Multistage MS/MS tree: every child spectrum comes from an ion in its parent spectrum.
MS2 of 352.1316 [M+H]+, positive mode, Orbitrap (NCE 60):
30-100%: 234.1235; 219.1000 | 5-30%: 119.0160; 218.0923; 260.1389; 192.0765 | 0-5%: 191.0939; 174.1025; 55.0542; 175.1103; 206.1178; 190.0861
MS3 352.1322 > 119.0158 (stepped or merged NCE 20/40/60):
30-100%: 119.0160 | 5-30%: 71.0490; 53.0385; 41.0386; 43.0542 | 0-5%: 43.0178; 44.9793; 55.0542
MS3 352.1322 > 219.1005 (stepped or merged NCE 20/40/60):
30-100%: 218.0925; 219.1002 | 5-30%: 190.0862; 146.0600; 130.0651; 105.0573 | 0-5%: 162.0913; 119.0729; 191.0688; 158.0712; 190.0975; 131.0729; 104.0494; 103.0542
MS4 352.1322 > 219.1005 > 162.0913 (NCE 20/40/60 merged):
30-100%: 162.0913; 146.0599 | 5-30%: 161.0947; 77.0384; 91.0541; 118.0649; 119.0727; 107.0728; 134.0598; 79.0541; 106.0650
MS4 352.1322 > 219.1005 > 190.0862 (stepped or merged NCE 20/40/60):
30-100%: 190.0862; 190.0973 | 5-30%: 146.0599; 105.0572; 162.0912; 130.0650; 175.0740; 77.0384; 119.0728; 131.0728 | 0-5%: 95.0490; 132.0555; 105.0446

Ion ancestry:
C16H22N3O4S+ -(C12H15N3O2)-> C4H7O2S+
Formula: C16H21N3O4S
Smiles: COC(=O)c1cc(C(C)C)nc2c1c(C)nn2C1CCS(=O)(=O)C1
